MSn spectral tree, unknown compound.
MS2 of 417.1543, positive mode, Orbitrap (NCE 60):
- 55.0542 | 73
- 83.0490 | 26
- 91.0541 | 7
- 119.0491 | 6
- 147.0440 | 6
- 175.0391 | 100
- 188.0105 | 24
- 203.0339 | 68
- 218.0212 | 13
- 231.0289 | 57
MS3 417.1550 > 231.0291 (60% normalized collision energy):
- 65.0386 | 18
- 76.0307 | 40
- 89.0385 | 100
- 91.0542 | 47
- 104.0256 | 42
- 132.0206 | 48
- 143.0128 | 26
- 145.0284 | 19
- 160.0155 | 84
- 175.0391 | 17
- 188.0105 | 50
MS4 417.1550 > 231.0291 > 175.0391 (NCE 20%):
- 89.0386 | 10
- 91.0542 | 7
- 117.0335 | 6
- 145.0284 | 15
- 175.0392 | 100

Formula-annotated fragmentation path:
C22H25O8+ -(C10H18O3)-> C12H7O5+ -(C2O2)-> C10H7O3+
Q: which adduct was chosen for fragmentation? [M+H]+
Anyone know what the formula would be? C22H24O8
Output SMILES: CC=C(C)C(=O)OC(COc1c2occc2c(OC)c2ccc(=O)oc12)C(C)(C)O
Identified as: [3-Hydroxy-1-(4-methoxy-7-oxofuro[3,2-g]chromen-9-yl)oxy-3-methylbutan-2-yl] (E)-2-methylbut-2-enoate
